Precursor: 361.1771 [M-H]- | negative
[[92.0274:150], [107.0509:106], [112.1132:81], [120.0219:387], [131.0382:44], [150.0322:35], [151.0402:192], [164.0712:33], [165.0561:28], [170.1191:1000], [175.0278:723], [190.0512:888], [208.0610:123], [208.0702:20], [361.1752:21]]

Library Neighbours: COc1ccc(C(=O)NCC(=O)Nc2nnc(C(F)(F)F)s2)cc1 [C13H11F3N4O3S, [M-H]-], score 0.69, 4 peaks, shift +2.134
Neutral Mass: 362.1842
Candidate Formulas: C19H26N2O5 (+0.6 ppm), C12H26N8O3S (-1.3 ppm), C16H27FN2O6 (-2.6 ppm), C17H31FN2OS2 (-5.0 ppm); 57 CHNOPSFCl formulas within 10 ppm
Formula: C19H26N2O5
Rdbe: 8
Smiles: COc1ccc(C(=O)NCC(=O)OCC(=O)NC2CCCCC2C)cc1
Instrument: Bruker timsTOF Pro 2
Collision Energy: stepped 20/40/60 eV
Ccs: 188.3
